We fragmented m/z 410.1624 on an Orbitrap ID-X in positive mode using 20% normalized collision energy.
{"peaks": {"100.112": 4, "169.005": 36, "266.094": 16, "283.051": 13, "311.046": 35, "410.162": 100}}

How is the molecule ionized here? [M+H]+. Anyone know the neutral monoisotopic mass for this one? 409.1557. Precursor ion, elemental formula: C23H25ClN3O2+. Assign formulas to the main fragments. 266.094 C14H17ClNO2+; 169.005 C8H6ClO2+; 100.112 C6H14N+. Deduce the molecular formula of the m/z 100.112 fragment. C6H14N+. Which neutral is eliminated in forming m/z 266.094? C9H8N2. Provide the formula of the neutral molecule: C23H24ClN3O2. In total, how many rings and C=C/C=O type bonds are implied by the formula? 13. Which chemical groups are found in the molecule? amide; methoxy; benzene ring; piperidine; imidazole; aryl chloride. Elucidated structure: COc1ccc(Cl)cc1C(=O)N1CCC(Cn2ccnc2-c2ccccc2)CC1.
